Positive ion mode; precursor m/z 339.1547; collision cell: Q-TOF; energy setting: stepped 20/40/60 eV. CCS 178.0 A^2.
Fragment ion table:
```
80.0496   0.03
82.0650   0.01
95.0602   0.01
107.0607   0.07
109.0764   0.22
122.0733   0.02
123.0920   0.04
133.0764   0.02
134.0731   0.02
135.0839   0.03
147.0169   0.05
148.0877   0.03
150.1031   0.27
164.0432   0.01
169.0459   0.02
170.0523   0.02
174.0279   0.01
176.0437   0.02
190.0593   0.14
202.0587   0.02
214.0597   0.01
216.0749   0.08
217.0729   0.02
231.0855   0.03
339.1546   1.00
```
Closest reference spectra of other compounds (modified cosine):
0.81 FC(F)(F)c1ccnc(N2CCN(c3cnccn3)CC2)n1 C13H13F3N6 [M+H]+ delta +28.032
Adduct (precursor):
[M+H]+
What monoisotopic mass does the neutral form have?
338.1467
Which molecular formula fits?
C15H17F3N6
Suggested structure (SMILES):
Cc1cnc(C)c(N2CCN(c3nccc(C(F)(F)F)n3)CC2)n1
Compound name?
2,5-dimethyl-3-{4-[4-(trifluoromethyl)pyrimidin-2-yl]piperazin-1-yl}pyrazine
